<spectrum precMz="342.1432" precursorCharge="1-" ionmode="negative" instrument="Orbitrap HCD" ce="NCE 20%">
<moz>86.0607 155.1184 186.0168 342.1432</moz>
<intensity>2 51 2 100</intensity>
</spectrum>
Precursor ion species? [M-H]-
Determine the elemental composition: C16H20F3N3O2
Canonical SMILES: CC(C)C(=O)N1CCN(C(=O)Nc2ccccc2C(F)(F)F)CC1
